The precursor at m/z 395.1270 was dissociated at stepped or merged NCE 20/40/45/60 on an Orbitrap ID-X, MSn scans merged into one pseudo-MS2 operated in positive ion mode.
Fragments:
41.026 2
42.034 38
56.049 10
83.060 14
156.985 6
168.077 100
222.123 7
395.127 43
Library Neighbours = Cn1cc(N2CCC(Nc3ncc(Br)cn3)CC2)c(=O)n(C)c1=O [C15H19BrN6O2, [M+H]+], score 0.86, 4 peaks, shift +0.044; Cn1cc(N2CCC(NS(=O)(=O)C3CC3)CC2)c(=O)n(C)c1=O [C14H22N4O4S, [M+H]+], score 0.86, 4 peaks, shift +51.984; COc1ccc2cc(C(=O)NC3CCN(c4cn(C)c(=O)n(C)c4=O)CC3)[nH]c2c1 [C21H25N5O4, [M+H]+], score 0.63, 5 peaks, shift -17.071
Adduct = [M+H]+
Neutral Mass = 394.1208
Formula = C18H20ClFN4O3
Smiles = Cn1cc(N2CCC(NC(=O)c3cc(F)cc(Cl)c3)CC2)c(=O)n(C)c1=O
